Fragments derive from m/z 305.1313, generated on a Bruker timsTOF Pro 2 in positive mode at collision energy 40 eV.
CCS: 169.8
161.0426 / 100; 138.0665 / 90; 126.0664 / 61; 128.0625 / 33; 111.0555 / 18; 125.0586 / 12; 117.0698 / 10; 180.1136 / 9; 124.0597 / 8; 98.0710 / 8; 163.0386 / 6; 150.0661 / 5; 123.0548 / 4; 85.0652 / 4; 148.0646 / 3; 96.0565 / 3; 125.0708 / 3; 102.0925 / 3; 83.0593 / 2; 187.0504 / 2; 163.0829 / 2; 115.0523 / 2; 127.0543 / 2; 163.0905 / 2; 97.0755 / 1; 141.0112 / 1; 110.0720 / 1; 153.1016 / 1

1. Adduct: [M+H]+
2. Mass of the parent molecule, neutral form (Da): 304.1245
3. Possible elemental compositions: C16H20N2O2S (-1.7 ppm), C7H22FN6O2PS (-2.1 ppm), C10H23Cl2FN4O (+2.4 ppm); 44 CHNOPSFCl formulas within 10 ppm
4. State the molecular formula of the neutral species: C16H20N2O2S
5. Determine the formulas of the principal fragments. 161.0426 C10H9S+, 111.0555 C5H7N2O+, 98.0710 C6H10O+
6. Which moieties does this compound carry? urea, benzene ring, thiophene
7. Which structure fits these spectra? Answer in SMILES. CC(NC(=O)NC1CCOCC1)c1cc2ccccc2s1
8. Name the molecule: 3-[1-(1-benzothiophen-2-yl)ethyl]-1-(oxan-4-yl)urea
